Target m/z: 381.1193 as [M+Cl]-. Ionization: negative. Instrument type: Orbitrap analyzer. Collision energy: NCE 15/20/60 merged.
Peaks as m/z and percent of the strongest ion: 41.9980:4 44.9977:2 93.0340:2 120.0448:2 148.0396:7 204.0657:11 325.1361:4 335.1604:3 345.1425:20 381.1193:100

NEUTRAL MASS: 346.1504
FRAGMENTS: 345.1425 C16H20F3N2O3-, 325.1361 C16H19F2N2O3-, 204.0657 C11H10NO3-, 148.0396 C8H6NO2-, 41.9980 CNO-
NEUTRAL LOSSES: ClH (hydrogen chloride) to 345.1425
DIAGNOSTIC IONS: 41.9980 = cyanate
FORMULA: C16H21F3N2O3
GROUPS: alcohol, urea, benzene ring, trifluoromethyl
SMILES: c12ccccc1C(NC(=O)NC(C(C)C)C(F)(F)F)C(CO)CO2
